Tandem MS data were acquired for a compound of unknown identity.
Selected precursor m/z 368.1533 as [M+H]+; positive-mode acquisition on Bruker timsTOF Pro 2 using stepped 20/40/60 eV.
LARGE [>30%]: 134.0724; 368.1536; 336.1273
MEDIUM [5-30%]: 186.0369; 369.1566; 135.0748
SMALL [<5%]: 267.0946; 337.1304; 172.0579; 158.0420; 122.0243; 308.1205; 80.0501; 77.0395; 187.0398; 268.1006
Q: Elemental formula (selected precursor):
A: C16H20F2N5O3+
Q: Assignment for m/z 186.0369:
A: C8H6F2NO2+
Q: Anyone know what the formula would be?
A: C16H19F2N5O3
Q: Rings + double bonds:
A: 9
Q: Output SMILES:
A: COCc1nc2n(n1)CC(NC(=O)c1ccc(OCC(F)F)nc1)CC2
